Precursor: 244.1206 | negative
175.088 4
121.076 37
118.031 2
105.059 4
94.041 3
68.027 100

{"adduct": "[M-H]-", "formula": "C12H15N5O", "precursor_ion": "C12H14N5O-", "fragments": "175.088 C10H11N2O-, 121.076 C7H9N2-, 105.059 C7H7N-, 94.041 C4H4N3-, 68.027 C2H2N3-", "name": "N-[3-(aminomethyl)phenyl]-2-(1H-1,2,4-triazol-1-yl)propanamide", "smiles": "CC(C(=O)Nc1cccc(CN)c1)n1cncn1", "instrument": "Bruker timsTOF Pro 2", "collision_energy": "40 eV", "ccs": "159.6"}
